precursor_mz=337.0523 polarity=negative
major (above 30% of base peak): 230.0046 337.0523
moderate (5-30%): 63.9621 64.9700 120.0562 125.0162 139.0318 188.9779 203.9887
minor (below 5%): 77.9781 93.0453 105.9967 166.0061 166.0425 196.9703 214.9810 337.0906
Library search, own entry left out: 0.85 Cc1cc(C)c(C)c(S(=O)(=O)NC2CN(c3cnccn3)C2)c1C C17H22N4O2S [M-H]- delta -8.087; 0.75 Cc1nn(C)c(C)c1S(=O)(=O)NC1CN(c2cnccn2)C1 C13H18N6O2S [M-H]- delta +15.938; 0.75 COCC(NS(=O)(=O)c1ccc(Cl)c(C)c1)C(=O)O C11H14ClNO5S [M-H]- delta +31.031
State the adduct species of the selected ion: [M-H]-
Formula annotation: C14H15ClN4O2S
Candidate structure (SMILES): Cc1ccc(S(=O)(=O)NC2CN(c3cnccn3)C2)cc1Cl
Which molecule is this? 3-chloro-4-methyl-N-[1-(pyrazin-2-yl)azetidin-3-yl]benzene-1-sulfonamide
Which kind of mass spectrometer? Orbitrap ID-X, MSn scans merged into one pseudo-MS2
Collision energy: stepped or merged NCE 20/40/45/60
